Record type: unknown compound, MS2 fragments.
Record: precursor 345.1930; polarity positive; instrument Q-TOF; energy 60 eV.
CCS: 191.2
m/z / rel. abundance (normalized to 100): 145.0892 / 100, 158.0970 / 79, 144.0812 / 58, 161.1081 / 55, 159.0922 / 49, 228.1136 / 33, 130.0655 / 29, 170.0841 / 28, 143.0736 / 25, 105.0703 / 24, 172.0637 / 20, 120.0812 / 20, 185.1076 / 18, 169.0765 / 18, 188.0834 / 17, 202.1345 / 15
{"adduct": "[M+H]+", "formula": "C18H24N4O3", "smiles": "Cc1cc(C)cc(-n2nc(NC(=O)NC3(CO)CCOC3)cc2C)c1"}
